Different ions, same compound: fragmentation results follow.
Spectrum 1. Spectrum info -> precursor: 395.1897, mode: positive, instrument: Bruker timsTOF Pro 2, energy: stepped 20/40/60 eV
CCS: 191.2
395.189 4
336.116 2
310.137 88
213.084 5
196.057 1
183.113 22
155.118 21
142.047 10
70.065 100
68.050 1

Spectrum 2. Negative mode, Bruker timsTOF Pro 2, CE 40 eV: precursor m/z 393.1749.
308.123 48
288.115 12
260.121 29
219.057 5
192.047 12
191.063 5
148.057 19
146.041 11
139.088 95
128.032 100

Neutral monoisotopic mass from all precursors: 394.1824 from 395.1897 as [M+H]+, 394.1822 from 393.1749 as [M-H]-.
Q: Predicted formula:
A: C19H24F2N4O3
Q: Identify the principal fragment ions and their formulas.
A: from the [M+H]+ precursor, 310.137 C15H18F2N3O2+; 183.113 C9H15N2O2+; 155.118 C8H15N2O+; 142.047 C7H6F2N+; 70.065 C4H8N+
Q: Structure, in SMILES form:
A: CC(C)NC(=O)N1CCCC1C(=O)NC1CCN(c2c(F)cccc2F)C1=O
